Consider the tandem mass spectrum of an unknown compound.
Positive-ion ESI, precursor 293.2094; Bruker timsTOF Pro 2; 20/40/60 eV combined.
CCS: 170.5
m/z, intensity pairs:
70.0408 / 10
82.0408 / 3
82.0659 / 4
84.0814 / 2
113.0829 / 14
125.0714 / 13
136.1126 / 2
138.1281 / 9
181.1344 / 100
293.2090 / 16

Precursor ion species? [M+H]+. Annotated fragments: 181.1344 C10H17N2O+; 138.1281 C9H16N+; 125.0714 C6H9N2O+; 113.0829 C4H9N4+; 82.0659 C5H8N+; 70.0408 C2H4N3+. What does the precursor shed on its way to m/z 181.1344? C4H8N4. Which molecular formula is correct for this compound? C14H24N6O. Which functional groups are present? tertiary amine, urea, piperidine. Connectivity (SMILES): C=C(C)CN1CCC(NC(=O)N(C)Cc2nnc[nH]2)CC1.
